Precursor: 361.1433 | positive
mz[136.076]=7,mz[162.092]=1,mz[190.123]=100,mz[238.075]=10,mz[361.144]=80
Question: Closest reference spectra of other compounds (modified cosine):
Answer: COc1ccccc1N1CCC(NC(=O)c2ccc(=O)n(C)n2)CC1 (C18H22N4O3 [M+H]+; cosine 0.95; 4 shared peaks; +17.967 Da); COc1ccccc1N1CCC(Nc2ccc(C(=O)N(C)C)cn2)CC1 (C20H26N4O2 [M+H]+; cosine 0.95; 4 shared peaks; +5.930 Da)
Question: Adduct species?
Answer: [M+H]+
Question: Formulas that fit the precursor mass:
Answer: C18H21ClN4O2 (+2.0 ppm), C14H29ClO6S (-3.6 ppm), C16H20ClF3N4 (+8.8 ppm); 94 CHNOPSFCl formulas within 10 ppm
Question: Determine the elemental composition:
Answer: C18H21ClN4O2
Question: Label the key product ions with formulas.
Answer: 238.075 C11H13ClN3O+, 190.123 C12H16NO+, 136.076 C8H10NO+
Question: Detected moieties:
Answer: amide, methoxy, aniline nitrogen, benzene ring, pyridine, piperidine, aryl chloride
Question: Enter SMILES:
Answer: COc1ccccc1N1CCC(Nc2ncc(C(N)=O)cc2Cl)CC1
Question: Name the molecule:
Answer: 5-chloro-6-{[1-(2-methoxyphenyl)piperidin-4-yl]amino}pyridine-3-carboxamide
Question: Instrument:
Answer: Bruker timsTOF Pro 2
Question: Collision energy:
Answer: 20 eV
Question: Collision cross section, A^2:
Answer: 183.2
